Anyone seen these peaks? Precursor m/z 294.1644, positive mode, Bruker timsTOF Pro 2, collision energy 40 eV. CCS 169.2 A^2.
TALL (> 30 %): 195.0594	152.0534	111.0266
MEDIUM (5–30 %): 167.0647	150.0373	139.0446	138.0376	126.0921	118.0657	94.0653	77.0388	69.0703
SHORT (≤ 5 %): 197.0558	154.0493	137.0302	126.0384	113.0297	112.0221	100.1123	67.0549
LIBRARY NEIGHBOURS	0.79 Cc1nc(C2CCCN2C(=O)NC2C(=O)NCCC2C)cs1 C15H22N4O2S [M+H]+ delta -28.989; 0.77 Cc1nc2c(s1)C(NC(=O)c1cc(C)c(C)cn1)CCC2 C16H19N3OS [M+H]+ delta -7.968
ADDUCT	[M+H]+
CANDIDATE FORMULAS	C15H23N3OS (+3.2 ppm), C11H23N3O6 (-5.3 ppm), C12H21F2N3O3 (+6.9 ppm); 18 CHNOPSFCl formulas within 10 ppm
FORMULA	C15H23N3OS
FRAGMENTS	195.0594 C9H11N2OS+, 152.0534 C8H10NS+, 111.0266 C6H7S+, 94.0653 C6H8N+, 69.0703 C5H9+
NAME	N-cyclopentyl-N-methyl-2-(2-methyl-1,3-thiazol-4-yl)pyrrolidine-1-carboxamide
SMILES	Cc1nc(C2CCCN2C(=O)N(C)C2CCCC2)cs1
